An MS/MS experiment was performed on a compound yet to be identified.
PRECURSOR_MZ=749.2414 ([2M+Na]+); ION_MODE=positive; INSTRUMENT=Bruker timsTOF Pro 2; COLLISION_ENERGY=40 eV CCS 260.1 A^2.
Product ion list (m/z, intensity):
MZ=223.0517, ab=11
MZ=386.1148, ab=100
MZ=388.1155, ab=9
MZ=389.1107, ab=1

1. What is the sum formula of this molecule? C17H21N3O4S
2. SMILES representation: COc1cc(OC)cc(-c2nnc(SC(C)C(=O)N3CCCC3)o2)c1
